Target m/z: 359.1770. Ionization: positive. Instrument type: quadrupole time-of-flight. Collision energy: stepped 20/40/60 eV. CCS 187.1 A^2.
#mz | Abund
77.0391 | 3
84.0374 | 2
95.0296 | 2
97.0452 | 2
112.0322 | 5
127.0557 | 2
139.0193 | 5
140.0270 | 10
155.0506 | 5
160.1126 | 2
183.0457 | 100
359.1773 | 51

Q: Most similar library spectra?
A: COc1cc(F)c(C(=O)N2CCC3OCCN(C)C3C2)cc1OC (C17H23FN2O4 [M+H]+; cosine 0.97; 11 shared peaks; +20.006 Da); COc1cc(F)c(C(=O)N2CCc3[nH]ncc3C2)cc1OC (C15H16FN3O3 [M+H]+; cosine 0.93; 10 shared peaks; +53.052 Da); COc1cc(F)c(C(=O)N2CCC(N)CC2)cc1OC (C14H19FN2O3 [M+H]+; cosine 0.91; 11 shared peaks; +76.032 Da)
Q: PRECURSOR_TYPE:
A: [M+H]+
Q: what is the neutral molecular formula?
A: C20H23FN2O3
Q: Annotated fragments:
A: 183.0457 C9H8FO3+, 155.0506 C8H8FO2+, 140.0270 C7H5FO2+
Q: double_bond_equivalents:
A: 10
Q: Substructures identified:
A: amide, methoxy, aniline nitrogen, benzene ring, aryl fluoride
Q: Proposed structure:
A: COc1cc(F)c(C(=O)NCC2Cc3ccccc3N(C)C2)cc1OC
